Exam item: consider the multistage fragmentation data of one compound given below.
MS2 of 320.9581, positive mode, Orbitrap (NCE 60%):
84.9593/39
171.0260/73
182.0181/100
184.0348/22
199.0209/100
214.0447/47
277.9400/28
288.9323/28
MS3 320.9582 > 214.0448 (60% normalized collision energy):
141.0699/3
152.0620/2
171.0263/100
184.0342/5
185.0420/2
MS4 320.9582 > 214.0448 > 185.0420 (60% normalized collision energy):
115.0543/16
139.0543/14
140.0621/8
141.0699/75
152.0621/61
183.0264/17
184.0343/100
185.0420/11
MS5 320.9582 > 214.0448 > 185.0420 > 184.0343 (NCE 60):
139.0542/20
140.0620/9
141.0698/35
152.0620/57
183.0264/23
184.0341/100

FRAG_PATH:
C14H10BrO2S+ -(CBrO)-> C13H10OS+ -(CHO)-> C12H9S+ -(H)-> C12H8S+
Question: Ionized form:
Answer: [M+H]+
Question: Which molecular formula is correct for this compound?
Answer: C14H9BrO2S
Question: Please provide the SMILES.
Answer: COc1cc2ccccc2c(=O)c2cc(Br)sc12
